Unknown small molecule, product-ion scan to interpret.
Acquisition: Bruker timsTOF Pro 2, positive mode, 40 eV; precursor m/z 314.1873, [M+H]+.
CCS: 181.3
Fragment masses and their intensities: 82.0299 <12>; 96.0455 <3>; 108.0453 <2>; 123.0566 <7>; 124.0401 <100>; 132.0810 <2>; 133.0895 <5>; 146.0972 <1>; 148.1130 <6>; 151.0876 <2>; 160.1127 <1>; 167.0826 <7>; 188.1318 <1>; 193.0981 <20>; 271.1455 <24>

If [M+H]+ is correct, the neutral compound is 314.1873 - 1.0073 = 313.1800 Da.
Entry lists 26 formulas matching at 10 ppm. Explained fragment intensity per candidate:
C15H24FN3O3 -0.5 ppm, 75%
C18H23N3O2 +3.2 ppm, 88%
C15H27N3O2S -7.6 ppm, 75%
Formula C18H23N3O2 matches the most product ion signal (+3.2 ppm, 9 rings plus double bonds).
Given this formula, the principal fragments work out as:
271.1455 C16H19N2O2+, loss of C2H5N
193.0981 C10H13N2O2+, loss of C8H11N
167.0826 C8H11N2O2+, loss of C10H13N
124.0401 C6H6NO2+, loss of C12H18N2
82.0299 C4H4NO+, loss of C14H20N2O
Fragment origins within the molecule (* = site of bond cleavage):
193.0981 *CCN(CC*)C(=O)c1nc(C)oc1C
124.0401 *C(=O)c1nc(C)oc1C
Note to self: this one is Cc1ccc(C)c(N2CCN(C(=O)c3nc(C)oc3C)CC2)c1, C18H23N3O2.
